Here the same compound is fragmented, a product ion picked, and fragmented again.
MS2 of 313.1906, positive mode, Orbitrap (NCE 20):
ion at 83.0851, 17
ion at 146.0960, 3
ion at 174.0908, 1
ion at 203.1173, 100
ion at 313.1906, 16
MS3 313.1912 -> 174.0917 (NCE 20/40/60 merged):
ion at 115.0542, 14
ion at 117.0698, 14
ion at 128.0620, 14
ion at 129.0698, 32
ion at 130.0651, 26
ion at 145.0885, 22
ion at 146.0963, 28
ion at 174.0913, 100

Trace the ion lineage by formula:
C19H25N2O2+ -(C8H13NO)-> C11H12NO+
Ion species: [M+H]+. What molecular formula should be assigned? C19H24N2O2. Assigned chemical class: Tetrahydroisoquinolines. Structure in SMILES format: O=C(C1CCCCC1)N1CC(=O)N2CCc3ccccc3C2C1. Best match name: Praziquantel.
